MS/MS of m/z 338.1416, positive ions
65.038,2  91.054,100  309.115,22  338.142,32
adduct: [M+H]+
neutral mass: 337.1346
formula: C20H20ClN3
fragments: 309.115 C19H18ClN2+; 91.054 C7H7+
diagnostic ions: 91.054 = benzyl/tropylium
smiles: Clc1ccc(-c2nn(Cc3ccccc3)c3c2CCNCC3)cc1
instrument: Orbitrap ID-X
collision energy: stepped or merged NCE 15/20/60
